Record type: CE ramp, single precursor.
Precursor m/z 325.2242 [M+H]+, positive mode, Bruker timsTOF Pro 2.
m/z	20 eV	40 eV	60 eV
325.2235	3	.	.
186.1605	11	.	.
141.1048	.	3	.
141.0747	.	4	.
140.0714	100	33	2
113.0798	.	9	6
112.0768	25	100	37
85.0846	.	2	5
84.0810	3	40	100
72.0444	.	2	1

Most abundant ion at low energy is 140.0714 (C7H10NO2+); at high energy it is 84.0810 (C5H10N+).
Which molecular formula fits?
C16H28N4O3
Structure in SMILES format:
CN(C)C(=O)N1CCN(C(=O)CN2CCCCC2=O)C(C)(C)C1
